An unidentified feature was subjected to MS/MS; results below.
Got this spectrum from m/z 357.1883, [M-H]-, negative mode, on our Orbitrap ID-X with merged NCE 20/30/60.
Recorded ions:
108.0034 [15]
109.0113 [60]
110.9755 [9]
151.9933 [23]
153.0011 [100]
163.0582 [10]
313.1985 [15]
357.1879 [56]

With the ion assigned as [M-H]-, the free molecule has mass 357.1883 + 1.0073 = 358.1956.
My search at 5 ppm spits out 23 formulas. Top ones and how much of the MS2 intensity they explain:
C17H31ClN4S -0.6 ppm, 40%
C22H30O2S -3.0 ppm, 96%
C20H29F3S +3.8 ppm, 36%
C18H26N6S +4.5 ppm, 36%
In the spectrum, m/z 313.1985 is attributed to C21H29S- from C22H30O2S, which C17H31ClN4S cannot reproduce.
Selected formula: C22H30O2S (error -3.0 ppm, RDBE 8).
Peak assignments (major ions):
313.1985 C21H29S-, loss of carbon dioxide (CO2)
153.0011 C7H5O2S-, loss of C15H24
151.9933 C7H4O2S-, loss of C15H25
109.0113 C6H5S-, loss of C16H24O2
108.0034 C6H4S-, loss of C16H25O2
Fragments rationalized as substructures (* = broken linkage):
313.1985 *c1ccccc1SCC=C(C)CCC=C(C)CCC=C(C)C
153.0011 *Sc1ccccc1C(=O)O
151.9933 *Sc1ccccc1C(=O)O
109.0113 *Sc1ccccc1*
Hit: Salirasib, C22H30O2S, CC(C)=CCCC(C)=CCCC(C)=CCSc1ccccc1C(=O)O
Chemotaxonomic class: Sesquiterpenoids
